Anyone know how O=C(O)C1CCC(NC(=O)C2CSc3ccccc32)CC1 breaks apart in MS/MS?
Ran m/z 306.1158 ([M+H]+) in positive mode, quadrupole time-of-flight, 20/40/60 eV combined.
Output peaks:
over 30%: 91.0544	135.0267. 5 to 30%: 79.0539	81.0697	127.0756	137.0222	144.1019	180.0481	306.1154. up to 5%: 109.0648.
CCS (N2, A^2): 174.8
